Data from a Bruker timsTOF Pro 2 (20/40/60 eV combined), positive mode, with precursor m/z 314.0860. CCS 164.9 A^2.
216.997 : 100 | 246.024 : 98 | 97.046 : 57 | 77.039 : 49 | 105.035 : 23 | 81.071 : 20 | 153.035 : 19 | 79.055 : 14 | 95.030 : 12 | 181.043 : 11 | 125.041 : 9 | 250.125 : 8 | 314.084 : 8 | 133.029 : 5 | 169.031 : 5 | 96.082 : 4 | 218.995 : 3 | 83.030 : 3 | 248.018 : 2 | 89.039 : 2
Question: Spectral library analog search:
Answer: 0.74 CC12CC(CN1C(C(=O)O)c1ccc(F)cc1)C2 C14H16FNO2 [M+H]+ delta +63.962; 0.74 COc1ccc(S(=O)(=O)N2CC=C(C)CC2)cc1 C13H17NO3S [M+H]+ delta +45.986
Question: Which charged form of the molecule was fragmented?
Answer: [M+H-CH3OH]+
Question: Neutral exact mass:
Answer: 345.1046
Question: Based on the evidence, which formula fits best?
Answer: C15H20FNO5S
Question: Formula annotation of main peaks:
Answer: 246.024 C9H9FNO4S+, 216.997 C8H6FO4S+, 97.046 C6H6F+, 81.071 C6H9+, 77.039 C6H5+
Question: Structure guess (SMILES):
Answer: COC1CC(CCNS(=O)(=O)c2cc(C)cc(C(=O)O)c2F)C1
Question: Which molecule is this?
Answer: 2-fluoro-3-{[2-(3-methoxycyclobutyl)ethyl]sulfamoyl}-5-methylbenzoic acid
